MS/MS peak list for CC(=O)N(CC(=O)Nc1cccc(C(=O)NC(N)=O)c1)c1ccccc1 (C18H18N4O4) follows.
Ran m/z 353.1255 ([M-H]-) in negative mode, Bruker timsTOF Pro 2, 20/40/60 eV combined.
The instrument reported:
data = [(92.0509,53,"C6H6N-"),(132.0460,28,"C8H6NO-"),(135.0569,587,"C7H7N2O-"),(161.0362,70,"C8H5N2O2-"),(174.0561,45,"C10H8NO2-"),(211.0879,110),(268.1098,1000,"C15H14N3O2-"),(294.0894,70,"C16H12N3O3-"),(310.1205,284,"C17H16N3O3-"),(311.1183,152,"C16H15N4O3-"),(336.1008,73,"C18H14N3O4-"),(353.1270,74,"C18H17N4O4-")]
CCS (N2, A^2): 189.8
